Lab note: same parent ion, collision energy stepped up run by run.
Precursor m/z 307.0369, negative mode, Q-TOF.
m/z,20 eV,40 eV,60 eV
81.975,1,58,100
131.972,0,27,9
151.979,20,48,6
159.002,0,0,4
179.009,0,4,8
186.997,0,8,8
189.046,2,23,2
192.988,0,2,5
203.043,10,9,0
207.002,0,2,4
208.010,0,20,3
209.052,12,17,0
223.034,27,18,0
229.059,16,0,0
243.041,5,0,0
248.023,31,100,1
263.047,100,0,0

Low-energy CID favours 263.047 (C10H10F3N2OS-), whereas high-energy CID favours 81.975 (C3NS-).
Adduct: [M-H]-
Fragments: 263.047 C10H10F3N2OS-, 223.034 C10H8FN2OS-, 151.979 C4HF3NS-, 131.972 C4F2NS-, 81.975 C3NS-
Formula: C11H11F3N2O3S
Smiles: CN(Cc1nc(C(F)(F)F)cs1)C(=O)C1(C(=O)O)CC1
